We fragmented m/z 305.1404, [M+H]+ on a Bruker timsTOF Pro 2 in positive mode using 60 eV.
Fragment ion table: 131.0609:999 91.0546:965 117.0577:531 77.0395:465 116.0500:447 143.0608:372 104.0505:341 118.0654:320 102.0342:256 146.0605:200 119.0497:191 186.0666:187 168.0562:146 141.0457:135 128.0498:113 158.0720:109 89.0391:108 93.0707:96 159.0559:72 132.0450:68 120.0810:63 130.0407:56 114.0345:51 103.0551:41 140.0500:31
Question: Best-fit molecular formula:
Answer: C18H16N4O
Question: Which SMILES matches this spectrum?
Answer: O=C(Nc1cnn(-c2ccccc2)c1)N1Cc2ccccc2C1
